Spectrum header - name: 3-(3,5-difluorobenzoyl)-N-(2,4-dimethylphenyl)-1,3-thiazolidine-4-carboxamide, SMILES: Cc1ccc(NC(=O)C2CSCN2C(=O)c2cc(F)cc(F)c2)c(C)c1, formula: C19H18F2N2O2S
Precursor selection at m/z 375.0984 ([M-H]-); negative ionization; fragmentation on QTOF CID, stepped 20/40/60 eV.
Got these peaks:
84.9760 28
93.0151 14
113.0215 38
120.0827 12
156.0267 8
167.0185 10
172.9875 6
182.0423 17
199.9987 13
206.0646 82
329.1114 100
375.0996 27
Collision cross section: 186.5
